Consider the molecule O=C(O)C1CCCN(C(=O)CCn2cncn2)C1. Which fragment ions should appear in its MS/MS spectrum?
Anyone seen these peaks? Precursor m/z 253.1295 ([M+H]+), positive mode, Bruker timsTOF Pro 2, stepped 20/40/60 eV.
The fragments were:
m/z 253.1297; 28 (C11H17N4O3+) | 184.0972; 100 (C9H14NO3+) | 166.0873; 7 (C9H12NO2+) | 156.0989; 2 | 138.0907; 3 (C8H12NO+) | 128.0709; 26 (C6H10NO2+) | 124.0754; 2 (C7H10NO+) | 124.0505; 14 (C5H6N3O+) | 112.0760; 5 (C6H10NO+) | 94.0652; 3 (C6H8N+) | 84.0809; 34 (C5H10N+) | 82.0650; 3 (C5H8N+).
CCS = 153.9
